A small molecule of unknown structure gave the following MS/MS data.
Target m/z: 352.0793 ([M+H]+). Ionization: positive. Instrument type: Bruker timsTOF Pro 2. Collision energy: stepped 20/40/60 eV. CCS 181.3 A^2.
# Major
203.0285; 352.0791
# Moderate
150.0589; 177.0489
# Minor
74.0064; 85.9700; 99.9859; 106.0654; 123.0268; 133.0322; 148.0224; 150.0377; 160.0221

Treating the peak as [M+H]+ leaves a neutral of 352.0793 - 1.0073 = 351.0720 Da.
Filtering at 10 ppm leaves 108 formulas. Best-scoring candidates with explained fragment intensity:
C10H12F3N7O2S -1.4 ppm, 100%
C13H11F2N7OS +1.8 ppm, 100%
C15H17N3O3S2 +2.5 ppm, 100%
C11H16F2N5O2PS -2.9 ppm, 100%
Rather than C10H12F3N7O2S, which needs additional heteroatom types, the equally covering C15H17N3O3S2 is selected (+2.5 ppm, RDBE 9).
Working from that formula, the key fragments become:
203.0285 C10H7N2OS+, loss of C5H11NO2S
177.0489 C9H9N2S+, loss of C6H9NO3S
160.0221 C9H6NS+, loss of C6H12N2O3S
150.0589 C5H12NO2S+, loss of C10H6N2OS
99.9859 C3H2NOS+, loss of C12H16N2O2S
Fragment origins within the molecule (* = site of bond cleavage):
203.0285 *C(=O)Nc1cc(-c2ccccc2)ns1
177.0489 *Nc1cc(-c2ccccc2)ns1
160.0221 *c1cc(-c2ccccc2)ns1
150.0589 *NCC1(S(C)(=O)=O)CC1
So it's CS(=O)(=O)C1(CNC(=O)Nc2cc(-c3ccccc3)ns2)CC1, which fits C15H17N3O3S2.
